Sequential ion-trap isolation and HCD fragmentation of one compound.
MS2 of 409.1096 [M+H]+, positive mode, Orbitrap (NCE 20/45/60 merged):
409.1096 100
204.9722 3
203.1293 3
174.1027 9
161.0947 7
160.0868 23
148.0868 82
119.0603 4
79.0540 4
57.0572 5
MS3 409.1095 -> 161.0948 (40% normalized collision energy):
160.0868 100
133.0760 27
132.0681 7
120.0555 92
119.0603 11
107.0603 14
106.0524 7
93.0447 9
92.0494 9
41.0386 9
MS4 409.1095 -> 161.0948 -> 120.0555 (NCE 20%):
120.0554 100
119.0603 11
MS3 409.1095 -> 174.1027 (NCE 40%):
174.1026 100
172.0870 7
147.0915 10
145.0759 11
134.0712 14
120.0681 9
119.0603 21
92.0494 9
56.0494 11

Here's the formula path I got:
C18H22ClN4O3S+ -(C9H11ClNO3S)-> C9H11N3+ -(C3H5)-> C6H6N3+
C18H22ClN4O3S+ -(C8H10ClNO3S)-> C10H12N3+
Question: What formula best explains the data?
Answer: C18H21ClN4O3S
Question: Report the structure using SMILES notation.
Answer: COc1ccc(S(=O)(=O)N(C)C2CN(c3ccc(C4CC4)nn3)C2)cc1Cl
